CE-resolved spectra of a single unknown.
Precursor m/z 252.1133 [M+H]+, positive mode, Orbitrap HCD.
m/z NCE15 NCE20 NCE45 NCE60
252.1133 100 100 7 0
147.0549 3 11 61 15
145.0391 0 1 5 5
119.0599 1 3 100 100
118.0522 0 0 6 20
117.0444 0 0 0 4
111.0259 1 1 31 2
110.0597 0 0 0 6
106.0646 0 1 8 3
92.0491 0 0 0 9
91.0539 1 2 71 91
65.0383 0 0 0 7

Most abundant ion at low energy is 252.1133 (C15H14N3O+); at high energy it is 119.0599 (C7H7N2+).
1. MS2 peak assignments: 147.0549 C8H7N2O+, 119.0599 C7H7N2+, 118.0522 C7H6N2+, 91.0539 C7H7+
2. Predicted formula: C15H13N3O
3. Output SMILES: O=C(NCc1ccccc1)c1c[nH]c2ncccc12
